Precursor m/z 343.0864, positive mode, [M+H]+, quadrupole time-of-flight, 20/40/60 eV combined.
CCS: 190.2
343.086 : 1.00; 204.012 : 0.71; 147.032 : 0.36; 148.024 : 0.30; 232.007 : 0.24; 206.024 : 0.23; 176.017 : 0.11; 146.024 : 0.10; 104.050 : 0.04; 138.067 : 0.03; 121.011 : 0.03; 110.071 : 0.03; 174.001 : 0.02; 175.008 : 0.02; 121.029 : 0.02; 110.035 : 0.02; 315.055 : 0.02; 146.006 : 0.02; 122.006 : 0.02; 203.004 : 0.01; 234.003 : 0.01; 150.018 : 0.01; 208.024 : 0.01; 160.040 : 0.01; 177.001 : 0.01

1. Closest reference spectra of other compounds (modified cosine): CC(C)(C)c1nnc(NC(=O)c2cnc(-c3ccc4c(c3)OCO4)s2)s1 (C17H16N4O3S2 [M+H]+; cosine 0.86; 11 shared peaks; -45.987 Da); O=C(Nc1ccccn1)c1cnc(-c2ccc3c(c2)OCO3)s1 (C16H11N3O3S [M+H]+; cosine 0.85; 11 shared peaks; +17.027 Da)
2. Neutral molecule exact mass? 342.0787
3. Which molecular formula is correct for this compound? C16H14N4O3S
4. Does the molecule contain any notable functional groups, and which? amide; benzene ring; pyrazole; thiazole
5. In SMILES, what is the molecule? CCn1cc(NC(=O)c2cnc(-c3ccc4c(c3)OCO4)s2)cn1
